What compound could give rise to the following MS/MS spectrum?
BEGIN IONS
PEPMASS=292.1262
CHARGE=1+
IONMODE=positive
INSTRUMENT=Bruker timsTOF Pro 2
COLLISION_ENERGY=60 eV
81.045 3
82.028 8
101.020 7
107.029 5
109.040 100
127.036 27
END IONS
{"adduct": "[M+H]+", "formula": "C15H15F2N3O", "name": "N-cyclopropyl-N-[(2,6-difluorophenyl)methyl]-1-methyl-1H-pyrazole-4-carboxamide", "smiles": "Cn1cc(C(=O)N(Cc2c(F)cccc2F)C2CC2)cn1"}
